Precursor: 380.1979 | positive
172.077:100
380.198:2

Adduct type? [M+H]+. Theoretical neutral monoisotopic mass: 379.1896. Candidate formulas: C22H25N3O3 (+2.7 ppm), C20H27F2N3S (+3.3 ppm), C12H23F2N9O3 (+3.8 ppm); 56 CHNOPSFCl formulas within 10 ppm. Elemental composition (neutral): C22H25N3O3. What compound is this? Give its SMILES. CCn1cc(C(=O)N2CCC(NC(=O)c3ccoc3C)CC2)c2ccccc21. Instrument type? Bruker timsTOF Pro 2. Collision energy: 20 eV. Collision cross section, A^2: 198.1.
